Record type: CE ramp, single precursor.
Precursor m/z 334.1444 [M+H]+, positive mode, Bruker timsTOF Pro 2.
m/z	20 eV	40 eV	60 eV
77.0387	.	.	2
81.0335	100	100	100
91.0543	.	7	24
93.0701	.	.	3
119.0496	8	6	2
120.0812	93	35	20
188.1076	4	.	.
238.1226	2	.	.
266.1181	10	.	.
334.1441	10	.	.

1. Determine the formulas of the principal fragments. 266.1181 C17H16NO2+, 120.0812 C8H10N+, 91.0543 C7H7+, 81.0335 C5H5O+
2. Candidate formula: C21H19NO3
3. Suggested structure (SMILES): Cc1ccc(N(Cc2ccco2)C(=O)C2Cc3ccccc3O2)cc1
